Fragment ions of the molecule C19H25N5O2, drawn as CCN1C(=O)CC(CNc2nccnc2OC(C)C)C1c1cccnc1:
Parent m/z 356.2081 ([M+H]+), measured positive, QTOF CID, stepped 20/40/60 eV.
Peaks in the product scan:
356.209 / 8 "C19H26N5O2+"
314.162 / 100 "C16H20N5O2+"
296.151 / 25 "C16H18N5O+"
285.136 / 3
230.129 / 3 "C13H16N3O+"
225.114 / 2 "C13H13N4+"
203.119 / 2 "C12H15N2O+"
191.118 / 40 "C11H15N2O+"
146.061 / 7 "C9H8NO+"
135.093 / 2 "C8H11N2+"
132.082 / 4 "C9H10N+"
130.066 / 5 "C9H8N+"
124.051 / 31 "C5H6N3O+"
120.081 / 2 "C8H10N+"
118.066 / 14 "C8H8N+"
117.058 / 4 "C8H7N+"
97.041 / 6 "C4H5N2O+"
92.050 / 4 "C6H6N+"
Ion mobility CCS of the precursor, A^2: 190.1
